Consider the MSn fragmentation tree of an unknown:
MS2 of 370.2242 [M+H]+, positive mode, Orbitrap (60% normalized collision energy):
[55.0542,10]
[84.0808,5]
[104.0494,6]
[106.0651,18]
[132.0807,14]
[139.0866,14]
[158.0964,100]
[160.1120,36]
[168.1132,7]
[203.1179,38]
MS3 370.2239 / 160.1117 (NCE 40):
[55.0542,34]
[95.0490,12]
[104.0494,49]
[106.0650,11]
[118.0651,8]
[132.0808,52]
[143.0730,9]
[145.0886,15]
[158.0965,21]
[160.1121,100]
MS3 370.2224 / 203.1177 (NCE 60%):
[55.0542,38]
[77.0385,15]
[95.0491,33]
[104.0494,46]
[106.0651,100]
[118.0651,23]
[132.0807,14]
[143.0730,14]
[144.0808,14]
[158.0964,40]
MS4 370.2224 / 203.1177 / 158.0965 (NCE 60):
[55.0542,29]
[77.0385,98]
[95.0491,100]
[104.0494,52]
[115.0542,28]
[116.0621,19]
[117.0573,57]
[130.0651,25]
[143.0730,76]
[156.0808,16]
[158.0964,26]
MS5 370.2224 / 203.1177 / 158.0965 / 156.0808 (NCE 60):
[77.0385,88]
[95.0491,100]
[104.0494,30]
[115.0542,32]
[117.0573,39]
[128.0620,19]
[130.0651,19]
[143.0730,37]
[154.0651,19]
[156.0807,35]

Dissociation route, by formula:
C20H28N5O2+, minus C9H14N4O2 gives C11H14N+
C20H28N5O2+, minus C8H13N3O gives C12H15N2O+, minus CH3NO gives C11H12N+, minus H2 gives C11H10N+
Question: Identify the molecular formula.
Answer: C20H27N5O2
Question: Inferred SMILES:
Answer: Cc1noc(C2CCCN(C(=O)NCC3CCN(c4ccccc4)C3)C2)n1
